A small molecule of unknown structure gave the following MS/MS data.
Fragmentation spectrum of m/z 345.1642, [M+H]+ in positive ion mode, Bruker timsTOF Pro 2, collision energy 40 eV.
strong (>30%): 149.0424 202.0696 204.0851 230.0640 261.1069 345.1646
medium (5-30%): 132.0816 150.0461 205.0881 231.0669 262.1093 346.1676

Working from [M+H]+: M = 345.1642 - 1.0073 = 344.1569 Da.
Of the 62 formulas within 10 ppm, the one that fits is C19H24N2O2S (+3.1 ppm, RDBE 9).
Product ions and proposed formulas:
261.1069 C14H17N2OS+, loss of C5H8O
230.0640 C13H12NOS+, loss of C6H13NO
204.0851 C12H14NS+, loss of C7H11NO2
202.0696 C12H12NS+, loss of C7H13NO2
Confirmed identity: 2-(2,4-dimethylphenyl)-N-[(1R,2R)-2-hydroxycyclopentyl]-N,4-dimethyl-1,3-thiazole-5-carboxamide, C19H24N2O2S, Cc1ccc(-c2nc(C)c(C(=O)N(C)C3CCCC3O)s2)c(C)c1
Closely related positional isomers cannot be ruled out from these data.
